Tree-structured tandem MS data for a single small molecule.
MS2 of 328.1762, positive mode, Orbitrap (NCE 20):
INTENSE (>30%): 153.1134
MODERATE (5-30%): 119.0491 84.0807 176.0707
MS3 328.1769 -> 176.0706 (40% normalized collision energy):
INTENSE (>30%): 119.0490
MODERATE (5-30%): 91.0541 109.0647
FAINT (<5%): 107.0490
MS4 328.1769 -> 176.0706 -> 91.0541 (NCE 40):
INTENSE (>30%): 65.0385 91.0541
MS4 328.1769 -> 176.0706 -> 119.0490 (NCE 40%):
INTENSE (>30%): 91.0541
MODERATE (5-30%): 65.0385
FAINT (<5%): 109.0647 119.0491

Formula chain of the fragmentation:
C17H22N5O2+ -(C7H12N4)-> C10H10NO2+ -(C3H3NO2)-> C7H7+
C17H22N5O2+ -(C7H12N4)-> C10H10NO2+ -(C2H3NO)-> C8H7O+
- Which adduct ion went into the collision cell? [M+H]+
- Proposed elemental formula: C17H21N5O2
- Structural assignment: Cc1ccccc1C(=O)NCC(=O)N1CCCC(n2cncn2)C1
